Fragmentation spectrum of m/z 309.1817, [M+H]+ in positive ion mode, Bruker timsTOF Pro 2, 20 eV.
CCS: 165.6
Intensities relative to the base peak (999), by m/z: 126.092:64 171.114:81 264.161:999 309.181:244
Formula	C16H24N2O4
Smiles	O=C(N)C1C(C)OCCN1CCOc1ccccc1OCC
